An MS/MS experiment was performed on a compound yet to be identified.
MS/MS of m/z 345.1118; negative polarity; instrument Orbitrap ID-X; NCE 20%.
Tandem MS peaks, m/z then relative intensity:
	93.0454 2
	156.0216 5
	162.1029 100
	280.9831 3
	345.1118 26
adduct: [M-H]-
precursor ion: C17H18ClN4O2-
formula: C17H19ClN4O2
rdbe: 10
smiles: COc1cc(NC(=O)N2CCN(c3ccncc3)CC2)ccc1Cl
